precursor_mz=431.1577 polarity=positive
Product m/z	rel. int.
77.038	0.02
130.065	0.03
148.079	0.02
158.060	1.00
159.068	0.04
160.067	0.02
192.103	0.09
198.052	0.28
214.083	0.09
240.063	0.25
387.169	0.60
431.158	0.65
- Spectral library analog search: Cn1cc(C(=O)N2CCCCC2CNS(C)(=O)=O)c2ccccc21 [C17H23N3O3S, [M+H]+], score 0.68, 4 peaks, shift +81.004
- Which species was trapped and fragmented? [M+Na]+
- What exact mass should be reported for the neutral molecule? 408.1685
- Which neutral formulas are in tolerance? C23H24N2O5 (-0.1 ppm), C11H24F4N8O2S (+1.4 ppm), C15H28F4N2O4S (-5.2 ppm); 147 CHNOPSFCl formulas within 10 ppm
- Molecular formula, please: C23H24N2O5
- Top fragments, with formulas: 387.169 C22H24N2NaO3+, 240.063 C12H11NNaO3+, 198.052 C10H9NNaO2+, 192.103 C11H14NO2+, 158.060 C10H8NO+
- Please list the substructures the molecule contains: carboxylic acid, amide, methoxy, benzene ring, indole
- Suggested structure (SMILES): n1(C)cc(C(=O)N2CCc3cc(OC)c(OC)cc3C2CC(=O)O)c2ccccc21
- Which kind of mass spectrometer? Bruker timsTOF Pro 2
- Energy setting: stepped 20/40/60 eV
- Collision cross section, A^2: 213.5
